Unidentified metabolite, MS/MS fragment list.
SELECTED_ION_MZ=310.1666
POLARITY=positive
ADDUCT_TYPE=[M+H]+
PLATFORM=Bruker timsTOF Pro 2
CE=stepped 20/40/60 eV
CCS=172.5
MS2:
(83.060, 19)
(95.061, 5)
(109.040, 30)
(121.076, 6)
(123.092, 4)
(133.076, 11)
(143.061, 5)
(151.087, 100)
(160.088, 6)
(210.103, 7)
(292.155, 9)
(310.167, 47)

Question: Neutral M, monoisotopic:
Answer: 309.1590
Question: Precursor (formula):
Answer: C17H20N5O+
Question: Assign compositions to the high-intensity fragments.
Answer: 292.155 C17H18N5+; 151.087 C8H11N2O+; 133.076 C8H9N2+; 109.040 C5H5N2O+; 83.060 C4H7N2+
Question: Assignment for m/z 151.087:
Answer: C8H11N2O+
Question: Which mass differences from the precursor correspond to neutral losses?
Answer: H2O (water) to 292.155
Question: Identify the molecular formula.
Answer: C17H19N5O
Question: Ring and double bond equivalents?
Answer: 11
Question: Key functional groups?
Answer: aniline nitrogen; benzene ring; imidazole; pyrimidine
Question: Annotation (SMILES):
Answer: Cc1cccc2c(NC3CCOC3c3nccn3C)ncnc12
